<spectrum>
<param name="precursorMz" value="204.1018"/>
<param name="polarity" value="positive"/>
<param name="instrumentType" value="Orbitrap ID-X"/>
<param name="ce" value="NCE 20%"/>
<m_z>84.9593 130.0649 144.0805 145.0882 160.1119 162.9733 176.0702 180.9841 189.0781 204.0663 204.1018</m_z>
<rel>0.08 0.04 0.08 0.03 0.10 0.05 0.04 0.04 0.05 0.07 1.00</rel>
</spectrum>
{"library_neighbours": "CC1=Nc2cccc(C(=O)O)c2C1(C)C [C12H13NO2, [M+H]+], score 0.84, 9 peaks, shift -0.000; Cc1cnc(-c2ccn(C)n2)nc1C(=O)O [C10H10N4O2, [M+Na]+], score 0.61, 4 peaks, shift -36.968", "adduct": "[M+H]+", "neutral_mass": "203.0946", "formula": "C12H13NO2", "precursor_ion": "C12H14NO2+", "smiles": "O=C(O)Cc1c[nH]c2c(CC)cccc12", "name": "2-(7-ethyl-1H-indol-3-yl)acetic acid"}
